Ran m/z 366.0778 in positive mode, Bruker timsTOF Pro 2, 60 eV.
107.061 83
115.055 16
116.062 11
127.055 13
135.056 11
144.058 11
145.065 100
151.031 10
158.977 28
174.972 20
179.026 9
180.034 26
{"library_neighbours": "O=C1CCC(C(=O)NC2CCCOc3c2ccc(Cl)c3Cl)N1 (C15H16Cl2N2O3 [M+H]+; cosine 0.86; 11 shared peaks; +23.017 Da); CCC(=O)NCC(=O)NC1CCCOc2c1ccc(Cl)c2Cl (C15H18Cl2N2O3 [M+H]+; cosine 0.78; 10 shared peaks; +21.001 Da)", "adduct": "[M+H]+", "neutral_mass": "365.0698", "formula": "C17H17Cl2N3O2", "fragments": "174.972 C7H5Cl2O+; 158.977 C7H5Cl2+; 145.065 C10H9O+; 135.056 C7H7N2O+; 107.061 C6H7N2+", "rdbe": "10", "smiles": "O=C(CCc1ccncn1)NC1CCCOc2c1ccc(Cl)c2Cl"}
